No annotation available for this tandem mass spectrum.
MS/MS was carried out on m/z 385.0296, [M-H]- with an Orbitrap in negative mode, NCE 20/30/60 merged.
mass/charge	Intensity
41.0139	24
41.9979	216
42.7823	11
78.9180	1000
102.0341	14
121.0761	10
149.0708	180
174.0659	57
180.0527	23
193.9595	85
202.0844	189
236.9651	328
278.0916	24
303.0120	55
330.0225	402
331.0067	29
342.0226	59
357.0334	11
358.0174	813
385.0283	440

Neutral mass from [M-H]-: 385.0296 + 1.0073 = 386.0369 Da.
Elemental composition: C17H15BrN4O2, -2.5 ppm, RDBE 12.
Sub-formulas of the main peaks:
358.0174 C16H13BrN3O2-, loss of hydrogen cyanide (CHN)
202.0844 C10H10N4O-, loss of C7H4BrO
174.0659 C9H8N3O-, loss of C8H6BrNO
78.9180 Br-, loss of C17H14N4O2; bromide
41.9979 CNO-, loss of C16H14BrN3O; cyanate
Structure: O=C(Cn1c2c(c(=O)n3ncnc13)CCCC2)c1ccc(Br)cc1 (C17H15BrN4O2).
